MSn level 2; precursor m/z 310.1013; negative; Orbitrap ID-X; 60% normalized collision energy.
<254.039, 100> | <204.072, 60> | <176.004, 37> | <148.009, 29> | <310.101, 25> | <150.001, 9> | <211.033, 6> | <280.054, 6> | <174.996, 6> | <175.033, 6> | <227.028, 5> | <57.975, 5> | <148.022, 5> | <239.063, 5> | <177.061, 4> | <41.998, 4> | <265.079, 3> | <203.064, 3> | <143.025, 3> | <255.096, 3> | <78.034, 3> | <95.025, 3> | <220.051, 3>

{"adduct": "[M-H]-", "formula": "C17H17N3OS", "fragments": "254.039 C13H8N3OS-, 204.072 C11H12N2S-, 176.004 C8H4N2OS-", "diagnostic_ions": "41.998 = cyanate", "smiles": "CCC1CCc2c(sc(NC(=O)c3ccncc3)c2C#N)C1"}
